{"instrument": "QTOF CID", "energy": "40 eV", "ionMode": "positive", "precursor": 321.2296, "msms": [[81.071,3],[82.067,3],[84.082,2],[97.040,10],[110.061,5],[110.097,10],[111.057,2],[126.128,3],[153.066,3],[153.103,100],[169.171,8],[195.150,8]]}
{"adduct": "[M+H]+", "precursor_ion": "C17H29N4O2+", "fragments": "195.150 C11H19N2O+, 169.171 C10H21N2+, 153.103 C8H13N2O+, 110.097 C7H12N+, 97.040 C4H5N2O+", "formula": "C17H28N4O2", "rdbe": "6", "groups": "tertiary amine, urea, pyrrolidine", "smiles": "C1CN(C(=O)NCc2cc(CC)no2)CC2CCC1N2C(C)C"}
